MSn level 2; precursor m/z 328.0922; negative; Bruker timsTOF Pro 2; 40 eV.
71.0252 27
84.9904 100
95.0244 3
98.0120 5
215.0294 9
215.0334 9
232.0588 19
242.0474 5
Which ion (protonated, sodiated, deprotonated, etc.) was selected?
[M-H]-
What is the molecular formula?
C14H14F3N3O3
Can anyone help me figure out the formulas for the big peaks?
232.0588 C10H9F3NO2-; 215.0334 C10H6F3O2-; 84.9904 CF3O-; 71.0252 C2H3N2O-
Which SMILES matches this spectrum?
Cc1noc(CNC(=O)CCc2ccc(OC(F)(F)F)cc2)n1
